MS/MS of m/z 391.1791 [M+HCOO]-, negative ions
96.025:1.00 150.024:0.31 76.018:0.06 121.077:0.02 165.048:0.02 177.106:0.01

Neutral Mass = 346.1805
Formula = C18H23FN4O2
Fragments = 150.024 C7H3FN2O-, 96.025 C5H3FN-, 76.018 C5H2N-
Smiles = CCn1cc(C(=O)NC(C)c2cncc(F)c2)c(C2CCOCC2)n1
Instrument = Bruker timsTOF Pro 2
Collision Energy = 60 eV
Ccs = 199.3
